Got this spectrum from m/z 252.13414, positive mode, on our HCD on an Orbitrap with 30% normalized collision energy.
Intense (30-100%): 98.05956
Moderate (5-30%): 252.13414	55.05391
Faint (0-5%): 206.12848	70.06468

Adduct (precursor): [M+H]+
Formula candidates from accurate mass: C10H19F2N3S (+0.4 ppm), C12H17N3O3 (-0.5 ppm), C7H18ClN7O (+2.9 ppm)
So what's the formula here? C12H17N3O3
Fragment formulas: 98.05956 C5H8NO+, 55.05391 C4H7+
Output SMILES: C1CC(c2nnc(C(=O)N3CCCC3)o2)CCO1
